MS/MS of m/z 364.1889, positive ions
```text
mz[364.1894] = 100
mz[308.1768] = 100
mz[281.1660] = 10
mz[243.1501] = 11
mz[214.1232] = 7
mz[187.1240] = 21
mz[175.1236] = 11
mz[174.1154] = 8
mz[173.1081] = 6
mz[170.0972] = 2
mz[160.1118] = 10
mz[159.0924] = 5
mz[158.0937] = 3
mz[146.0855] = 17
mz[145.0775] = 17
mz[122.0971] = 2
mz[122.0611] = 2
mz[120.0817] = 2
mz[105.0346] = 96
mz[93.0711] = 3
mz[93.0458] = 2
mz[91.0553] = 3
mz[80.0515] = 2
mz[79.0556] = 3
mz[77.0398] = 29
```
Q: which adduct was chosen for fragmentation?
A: [M+H]+
Q: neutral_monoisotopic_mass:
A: 363.1808
Q: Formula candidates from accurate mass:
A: C17H26N5O2P (-2.2 ppm), C19H21N7O (+2.4 ppm), C11H25F4N7S (-3.3 ppm), C21H27F2NS (-4.4 ppm), C16H31ClN3O2P (-7.2 ppm); 50 CHNOPSFCl formulas within 10 ppm
Q: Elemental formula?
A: C19H21N7O
Q: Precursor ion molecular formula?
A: C19H22N7O+
Q: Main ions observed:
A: 187.1240 C12H15N2+, 105.0346 C7H5O+, 77.0398 C6H5+
Q: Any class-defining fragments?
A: 105.0346 = benzoyl, 77.0398 = phenyl
Q: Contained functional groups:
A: amide; benzene ring; pyrrolidine
Q: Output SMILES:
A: O=C(NCC12CCCC1CN(c1ccc3nnnn3n1)C2)c1ccccc1
Q: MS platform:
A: Bruker timsTOF Pro 2
Q: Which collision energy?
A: stepped 20/40/60 eV
Q: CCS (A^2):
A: 183.4
